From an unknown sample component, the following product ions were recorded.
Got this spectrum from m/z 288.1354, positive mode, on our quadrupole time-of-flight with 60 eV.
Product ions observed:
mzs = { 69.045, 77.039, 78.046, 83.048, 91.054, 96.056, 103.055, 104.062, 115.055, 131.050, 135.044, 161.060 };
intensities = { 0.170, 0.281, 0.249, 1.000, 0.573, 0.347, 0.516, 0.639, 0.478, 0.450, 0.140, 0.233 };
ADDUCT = [M+H]+
NEUTRAL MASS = 287.1270
PRECURSOR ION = C15H18N3O3+
FRAGMENTS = 131.050 C9H7O+, 115.055 C9H7+, 104.062 C8H8+, 103.055 C8H7+, 91.054 C7H7+
FORMULA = C15H17N3O3
GROUPS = amide, methoxy, benzene ring, pyrazole
SMILES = c1c[nH]nc1NC(=O)COc1ccc(CC=C)cc1OC
